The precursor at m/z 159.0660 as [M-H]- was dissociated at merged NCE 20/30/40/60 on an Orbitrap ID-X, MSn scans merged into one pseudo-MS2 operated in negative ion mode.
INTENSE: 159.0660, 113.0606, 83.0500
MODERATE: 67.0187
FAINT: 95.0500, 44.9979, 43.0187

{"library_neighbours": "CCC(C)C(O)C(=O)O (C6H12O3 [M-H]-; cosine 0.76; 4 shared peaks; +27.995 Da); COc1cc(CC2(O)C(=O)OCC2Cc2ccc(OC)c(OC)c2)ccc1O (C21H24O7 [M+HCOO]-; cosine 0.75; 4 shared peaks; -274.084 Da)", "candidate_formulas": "C7H12O4 (-1.8 ppm)", "formula": "C7H12O4", "fragments": "113.0606 C6H9O2-; 95.0500 C6H7O-; 83.0500 C5H7O-; 67.0187 C4H3O-", "smiles": "O=C(O)C(O)C1CCOCC1"}
